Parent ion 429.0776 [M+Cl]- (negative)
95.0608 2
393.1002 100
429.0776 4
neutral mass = 394.1075
candidate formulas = C21H19N2O4P (-0.1 ppm), C10H19ClF4N8S (+1.0 ppm), C18H17F3N4OS (+1.7 ppm), C17H19ClF4N2O2 (+2.7 ppm); 90 CHNOPSFCl formulas within 5 ppm
formula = C18H17F3N4OS
fragments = 393.1002 C18H16F3N4OS-
rdbe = 11
smiles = Cc1cc(C)nn1C(CNC(=O)c1ccc(C(F)(F)F)nc1)c1ccsc1
instrument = Orbitrap ID-X
collision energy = 20% (normalized)
